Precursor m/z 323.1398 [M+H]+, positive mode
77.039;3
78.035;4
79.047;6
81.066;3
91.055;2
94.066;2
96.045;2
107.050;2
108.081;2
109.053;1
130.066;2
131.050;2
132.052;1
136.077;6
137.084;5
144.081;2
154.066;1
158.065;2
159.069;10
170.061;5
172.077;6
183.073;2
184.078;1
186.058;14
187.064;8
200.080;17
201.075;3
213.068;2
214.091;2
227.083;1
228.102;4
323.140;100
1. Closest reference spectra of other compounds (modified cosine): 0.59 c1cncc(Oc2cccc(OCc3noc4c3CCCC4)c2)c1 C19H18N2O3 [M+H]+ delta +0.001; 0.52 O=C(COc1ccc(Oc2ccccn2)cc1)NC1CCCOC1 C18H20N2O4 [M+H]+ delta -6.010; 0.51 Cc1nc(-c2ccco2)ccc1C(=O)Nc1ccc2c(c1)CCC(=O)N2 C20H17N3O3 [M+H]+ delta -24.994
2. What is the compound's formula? C19H18N2O3
3. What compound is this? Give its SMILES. c1ccc(Oc2ccc(OCc3noc4c3CCCC4)cc2)nc1
4. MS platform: Bruker timsTOF Pro 2
5. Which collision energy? 20/40/60 eV combined
6. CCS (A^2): 172.2
